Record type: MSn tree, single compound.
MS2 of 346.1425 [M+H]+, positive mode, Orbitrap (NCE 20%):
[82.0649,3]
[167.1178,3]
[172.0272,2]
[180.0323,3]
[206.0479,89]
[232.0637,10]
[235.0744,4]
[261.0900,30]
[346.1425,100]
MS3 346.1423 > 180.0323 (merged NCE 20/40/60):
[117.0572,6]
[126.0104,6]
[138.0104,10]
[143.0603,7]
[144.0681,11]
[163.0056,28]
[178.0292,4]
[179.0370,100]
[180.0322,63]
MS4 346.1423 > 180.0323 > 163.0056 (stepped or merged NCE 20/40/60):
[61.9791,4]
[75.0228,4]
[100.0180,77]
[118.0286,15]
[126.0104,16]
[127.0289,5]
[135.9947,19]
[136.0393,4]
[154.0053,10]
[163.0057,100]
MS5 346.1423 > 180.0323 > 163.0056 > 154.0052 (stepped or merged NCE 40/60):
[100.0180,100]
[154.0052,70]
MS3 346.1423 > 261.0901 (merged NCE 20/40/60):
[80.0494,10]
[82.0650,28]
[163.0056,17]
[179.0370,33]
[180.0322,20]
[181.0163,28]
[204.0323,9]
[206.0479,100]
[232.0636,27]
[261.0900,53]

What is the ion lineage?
C17H21ClN5O+ -(C9H14N2O)-> C8H7ClN3+ -(H3N)-> C8H4ClN2+
C17H21ClN5O+ -(C4H7NO)-> C13H14ClN4+
Question: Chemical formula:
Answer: C17H20ClN5O
Question: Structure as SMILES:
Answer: O=C(CN1CCN(c2ccc3cc(Cl)cnc3n2)CC1)NC1CC1
